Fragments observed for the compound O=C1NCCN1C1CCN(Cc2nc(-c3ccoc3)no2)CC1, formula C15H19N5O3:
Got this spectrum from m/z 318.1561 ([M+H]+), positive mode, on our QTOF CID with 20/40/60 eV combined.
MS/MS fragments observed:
318.157	19	C15H20N5O3+
182.130	92	C9H16N3O+
139.087	100	C7H11N2O+
125.072	4	C6H9N2O+
121.040	4	C6H5N2O+
98.097	4	C6H12N+
96.081	21	C6H10N+
85.040	6	C3H5N2O+
